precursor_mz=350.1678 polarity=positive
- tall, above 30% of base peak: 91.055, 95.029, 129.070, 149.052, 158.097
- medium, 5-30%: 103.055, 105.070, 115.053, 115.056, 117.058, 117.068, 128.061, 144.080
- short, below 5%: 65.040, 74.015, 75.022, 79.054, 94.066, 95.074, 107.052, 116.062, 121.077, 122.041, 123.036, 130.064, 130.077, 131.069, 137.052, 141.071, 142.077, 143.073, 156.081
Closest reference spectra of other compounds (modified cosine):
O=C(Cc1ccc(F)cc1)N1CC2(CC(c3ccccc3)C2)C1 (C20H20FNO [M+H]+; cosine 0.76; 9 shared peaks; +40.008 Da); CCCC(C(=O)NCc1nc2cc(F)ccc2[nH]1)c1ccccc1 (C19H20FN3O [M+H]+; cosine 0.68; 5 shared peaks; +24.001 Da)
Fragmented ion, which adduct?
[M+H-NH3]+
Predicted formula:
C21H23FN4O
Rings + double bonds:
12
Annotated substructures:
primary amine, tertiary amine, benzene ring, piperidine, aryl fluoride
Structural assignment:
C(c1nc(-c2ccc(F)cc2)no1)N1CCC(CN)(c2ccccc2)CC1
Instrument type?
Bruker timsTOF Pro 2
CE:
60 eV
CCS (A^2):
187.4
